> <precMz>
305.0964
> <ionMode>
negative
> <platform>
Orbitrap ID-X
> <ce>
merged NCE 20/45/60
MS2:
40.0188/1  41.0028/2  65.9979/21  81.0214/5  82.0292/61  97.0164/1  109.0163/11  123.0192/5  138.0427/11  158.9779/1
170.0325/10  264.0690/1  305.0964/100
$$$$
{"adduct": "[M-H]-", "neutral_mass": "306.1038", "precursor_ion": "C15H17N2O3S-", "fragments": "138.0427 C6H6N2O2-; 123.0192 C5H3N2O2-; 109.0163 C5H3NO2-; 82.0292 C4H4NO-; 65.9979 C3NO-", "formula": "C15H18N2O3S", "rdbe": "8", "groups": "amide, thiophene", "smiles": "Cc1oncc1C(=O)NCC1(c2cccs2)CCOCC1"}
